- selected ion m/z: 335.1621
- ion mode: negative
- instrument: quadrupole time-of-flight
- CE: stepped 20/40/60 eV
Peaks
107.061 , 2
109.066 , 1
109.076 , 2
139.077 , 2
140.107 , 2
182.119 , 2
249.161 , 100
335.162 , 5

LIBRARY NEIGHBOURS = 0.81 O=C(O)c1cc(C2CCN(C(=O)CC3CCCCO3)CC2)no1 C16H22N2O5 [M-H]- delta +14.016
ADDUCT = [M-H]-
FORMULA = C17H24N2O5
SMILES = O=C(O)c1cc(C2CCN(C(=O)CCC3CCCCO3)CC2)no1
